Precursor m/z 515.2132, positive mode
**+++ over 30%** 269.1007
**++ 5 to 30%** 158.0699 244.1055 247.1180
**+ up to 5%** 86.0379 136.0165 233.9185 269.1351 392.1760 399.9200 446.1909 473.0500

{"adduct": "[2M+Na]+", "formula": "C12H14N4O2", "fragments": "269.1007 C12H14N4NaO2+, 158.0699 C7H9N3Na+", "smiles": "O=C(NCC#CCO)Nc1ccc(C2CC2)nn1", "instrument": "Bruker timsTOF Pro 2", "collision_energy": "stepped 20/40/60 eV", "ccs": "240.5"}
